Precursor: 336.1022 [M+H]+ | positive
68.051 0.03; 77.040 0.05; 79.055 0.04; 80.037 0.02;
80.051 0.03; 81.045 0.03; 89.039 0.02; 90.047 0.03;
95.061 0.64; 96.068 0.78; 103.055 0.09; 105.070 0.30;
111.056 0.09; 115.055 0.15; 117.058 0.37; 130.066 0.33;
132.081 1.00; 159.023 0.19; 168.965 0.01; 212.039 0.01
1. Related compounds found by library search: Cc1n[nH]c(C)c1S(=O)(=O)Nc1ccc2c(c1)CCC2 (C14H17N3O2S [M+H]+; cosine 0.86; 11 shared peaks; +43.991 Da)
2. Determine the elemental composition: C15H17N3O4S
3. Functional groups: carboxylic acid, sulfonamide, benzene ring, pyrazole
4. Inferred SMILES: Cc1c(S(=O)(=O)N2CCc3ccccc3C2C(=O)O)cnn1C
5. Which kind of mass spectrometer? Bruker timsTOF Pro 2
6. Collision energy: 60 eV
